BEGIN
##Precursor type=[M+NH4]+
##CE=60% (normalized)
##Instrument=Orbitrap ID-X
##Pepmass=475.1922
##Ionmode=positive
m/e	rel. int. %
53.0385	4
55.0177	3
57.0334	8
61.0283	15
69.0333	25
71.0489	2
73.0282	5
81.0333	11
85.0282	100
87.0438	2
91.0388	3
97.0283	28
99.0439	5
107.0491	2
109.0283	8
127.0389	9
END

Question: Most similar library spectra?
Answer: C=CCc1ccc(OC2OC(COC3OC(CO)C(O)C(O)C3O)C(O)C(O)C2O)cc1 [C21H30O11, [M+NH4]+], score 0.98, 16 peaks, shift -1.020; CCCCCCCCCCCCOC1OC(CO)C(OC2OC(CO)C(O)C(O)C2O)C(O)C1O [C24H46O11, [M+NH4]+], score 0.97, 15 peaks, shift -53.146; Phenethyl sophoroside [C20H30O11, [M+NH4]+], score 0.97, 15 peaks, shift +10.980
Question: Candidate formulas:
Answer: C20H27NO11 (-0.1 ppm), C20H18F3N9O (-0.6 ppm), C23H30Cl2FNO3 (-0.7 ppm), C21H26ClF2N3O4 (+0.8 ppm), C25H29ClNO3P (+2.2 ppm); 112 CHNOPSFCl formulas within 5 ppm
Question: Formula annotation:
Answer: C20H27NO11
Question: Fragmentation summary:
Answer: 97.0283 C5H5O2+, 85.0282 C4H5O2+, 81.0333 C5H5O+, 69.0333 C4H5O+, 61.0283 C2H5O2+
Question: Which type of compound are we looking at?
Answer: Organic oxygen compounds > Organooxygen compounds > Carbohydrates and carbohydrate conjugates
Question: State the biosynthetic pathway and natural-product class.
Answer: Amino acids and Peptides > Amino acid glycosides
Question: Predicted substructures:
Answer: alcohol, nitrile, glycoside, benzene ring
Question: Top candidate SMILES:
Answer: N#CC(OC1OC(COC2OC(CO)C(O)C(O)C2O)C(O)C(O)C1O)c1ccccc1
Question: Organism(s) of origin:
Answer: Prunus armeniaca, Prunus persica, among others
